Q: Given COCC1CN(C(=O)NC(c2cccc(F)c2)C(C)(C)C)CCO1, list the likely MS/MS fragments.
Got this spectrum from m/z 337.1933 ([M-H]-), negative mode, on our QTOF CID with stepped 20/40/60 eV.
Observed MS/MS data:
337.1925: 100 [C18H26FN2O3-] / 280.1192: 33 / 207.0998: 35
206.0993: 38 [C12H13FNO-] / 149.0304: 11 / 130.0862: 9 [C6H12NO2-]
94.0294: 22 [C5H4NO-]
